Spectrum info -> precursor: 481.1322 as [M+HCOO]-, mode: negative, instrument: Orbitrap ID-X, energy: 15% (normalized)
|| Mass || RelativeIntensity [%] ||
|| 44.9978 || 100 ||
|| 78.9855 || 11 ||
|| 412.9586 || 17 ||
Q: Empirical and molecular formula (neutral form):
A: C20H25ClN4O3S
Q: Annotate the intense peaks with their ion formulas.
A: 78.9855 CH3O2S-
Q: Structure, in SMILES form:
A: Cc1cnc(-c2cc(N3CCN(C(=O)CCS(C)(=O)=O)CC3)ncc2Cl)c(C)c1
